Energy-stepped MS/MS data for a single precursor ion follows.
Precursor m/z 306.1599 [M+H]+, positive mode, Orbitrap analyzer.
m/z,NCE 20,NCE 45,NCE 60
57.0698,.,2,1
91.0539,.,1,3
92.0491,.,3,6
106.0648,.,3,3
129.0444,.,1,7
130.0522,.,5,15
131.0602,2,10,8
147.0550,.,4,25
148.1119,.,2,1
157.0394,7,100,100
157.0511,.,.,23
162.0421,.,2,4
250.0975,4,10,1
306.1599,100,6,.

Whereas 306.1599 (C19H20N3O+) is the most intense fragment under gentle conditions, 157.0394 (C9H5N2O+) prevails under harsh ones.
Fragment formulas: 250.0975 C15H12N3O+, 157.0394 C9H5N2O+, 131.0602 C8H7N2+, 130.0522 C8H6N2+. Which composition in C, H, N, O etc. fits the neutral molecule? C19H19N3O. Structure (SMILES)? n1ccnc2ccc(C(=O)Nc3ccc(CCCC)cc3)cc12.
